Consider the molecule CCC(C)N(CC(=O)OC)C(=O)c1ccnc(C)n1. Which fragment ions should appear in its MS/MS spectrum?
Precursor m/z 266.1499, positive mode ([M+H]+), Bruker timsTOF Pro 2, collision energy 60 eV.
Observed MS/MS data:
93.045 100 [C5H5N2+], 94.052 66 [C5H6N2+], 95.060 52 [C5H7N2+], 66.034 10 [C4H4N+], 79.029 9 [C4H3N2+], 78.034 6 [C5H4N+], 122.072 5 [C6H8N3+], 68.049 4 [C4H6N+]
Collision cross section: 163.2
